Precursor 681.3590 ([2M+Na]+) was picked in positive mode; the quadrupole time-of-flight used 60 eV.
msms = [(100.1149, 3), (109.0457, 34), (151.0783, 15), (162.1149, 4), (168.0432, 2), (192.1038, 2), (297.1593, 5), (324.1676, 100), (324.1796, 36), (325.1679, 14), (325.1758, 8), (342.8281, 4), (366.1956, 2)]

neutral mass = 329.1852
formula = C17H23N5O2
fragments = 324.1796 C16H23N5NaO+
smiles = CC1(C)CCC(CCNC(=O)c2cccc(-n3cnnn3)c2)OC1
